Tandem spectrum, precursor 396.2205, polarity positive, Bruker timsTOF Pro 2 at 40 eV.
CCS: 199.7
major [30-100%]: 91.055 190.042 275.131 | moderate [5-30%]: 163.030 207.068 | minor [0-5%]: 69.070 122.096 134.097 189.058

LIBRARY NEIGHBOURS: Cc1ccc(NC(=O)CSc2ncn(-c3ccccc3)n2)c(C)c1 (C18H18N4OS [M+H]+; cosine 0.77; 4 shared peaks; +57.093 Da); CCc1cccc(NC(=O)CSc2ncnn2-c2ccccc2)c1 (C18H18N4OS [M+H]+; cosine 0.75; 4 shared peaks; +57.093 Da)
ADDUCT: [M+H]+
NEUTRAL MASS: 395.2121
CANDIDATE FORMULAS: C22H26FN5O (+2.7 ppm), C19H30FN5OS (-5.8 ppm), C22H31F2NOS (+9.6 ppm), C17H35FN3O2PS (-10.0 ppm); 52 CHNOPSFCl formulas within 10 ppm
FORMULA: C22H26FN5O
FRAGMENTS: 275.131 C14H16FN4O+; 190.042 C9H5FN3O+; 91.055 C7H7+
SMILES: CC(C)C(CN(C)Cc1ccccc1)NC(=O)c1ccc(-n2cncn2)c(F)c1
NAME: N-{1-[benzyl(methyl)amino]-3-methylbutan-2-yl}-3-fluoro-4-(1H-1,2,4-triazol-1-yl)benzamide
